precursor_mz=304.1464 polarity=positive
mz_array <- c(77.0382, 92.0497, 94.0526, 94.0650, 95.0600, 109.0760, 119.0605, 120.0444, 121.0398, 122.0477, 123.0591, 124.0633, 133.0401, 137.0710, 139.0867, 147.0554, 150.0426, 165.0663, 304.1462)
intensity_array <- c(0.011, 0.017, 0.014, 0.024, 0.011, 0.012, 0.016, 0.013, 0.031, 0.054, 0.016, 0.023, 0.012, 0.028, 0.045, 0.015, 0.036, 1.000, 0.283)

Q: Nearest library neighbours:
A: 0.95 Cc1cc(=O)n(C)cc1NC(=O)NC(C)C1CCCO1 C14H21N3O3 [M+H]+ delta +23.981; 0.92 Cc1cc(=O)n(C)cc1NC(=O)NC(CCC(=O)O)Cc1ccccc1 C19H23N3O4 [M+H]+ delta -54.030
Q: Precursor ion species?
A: [M+H]+
Q: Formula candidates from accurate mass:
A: C9H18FN9S (+0.4 ppm), C10H24Cl2FN5 (-0.5 ppm), C16H18FN3O2 (+2.7 ppm), C13H22FN3O2S (-8.4 ppm), C9H23F2N5S2 (+9.3 ppm); 27 CHNOPSFCl formulas within 10 ppm
Q: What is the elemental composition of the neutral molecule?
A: C16H18FN3O2
Q: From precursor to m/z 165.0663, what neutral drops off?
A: C8H10FN
Q: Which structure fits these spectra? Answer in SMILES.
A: Cc1cc(=O)n(C)cc1NC(=O)NCCc1ccccc1F
Q: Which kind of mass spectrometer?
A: Bruker timsTOF Pro 2
Q: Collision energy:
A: 20/40/60 eV combined
Q: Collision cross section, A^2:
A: 173.7
